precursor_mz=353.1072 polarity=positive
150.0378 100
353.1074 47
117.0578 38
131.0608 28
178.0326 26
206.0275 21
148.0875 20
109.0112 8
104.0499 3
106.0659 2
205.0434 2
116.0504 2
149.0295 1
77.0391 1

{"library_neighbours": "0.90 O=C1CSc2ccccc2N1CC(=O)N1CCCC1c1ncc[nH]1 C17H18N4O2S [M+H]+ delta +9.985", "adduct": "[M+H]+", "formula": "C18H16N4O2S", "fragments": "206.0275 C10H8NO2S+; 178.0326 C9H8NOS+; 150.0378 C8H8NS+; 148.0875 C8H10N3+; 131.0608 C8H7N2+; 117.0578 C8H7N+; 109.0112 C6H5S+", "smiles": "O=C(CN1C(=O)CSc2ccccc21)NCc1nc2ccccc2[nH]1", "instrument": "Bruker timsTOF Pro 2", "collision_energy": "stepped 20/40/60 eV", "ccs": "181.9"}
